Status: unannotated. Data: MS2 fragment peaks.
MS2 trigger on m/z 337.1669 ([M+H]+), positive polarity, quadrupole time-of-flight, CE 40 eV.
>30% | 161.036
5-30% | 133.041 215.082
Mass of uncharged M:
336.1586
Give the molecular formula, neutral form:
C19H20N4O2
How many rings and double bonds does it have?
12
Annotated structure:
Cc1cccc(CNC(=O)c2ccc3c(c2)[nH]c(=O)n3CC2CC2)n1
